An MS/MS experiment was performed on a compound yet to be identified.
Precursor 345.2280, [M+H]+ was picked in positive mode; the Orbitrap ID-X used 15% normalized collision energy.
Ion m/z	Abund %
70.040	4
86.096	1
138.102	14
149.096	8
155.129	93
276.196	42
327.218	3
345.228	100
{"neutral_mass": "344.2212", "formula": "C19H28N4O2", "rdbe": "8", "smiles": "CCCOc1ccc(CCC(=O)NC(Cn2nccn2)C(C)C)cc1"}
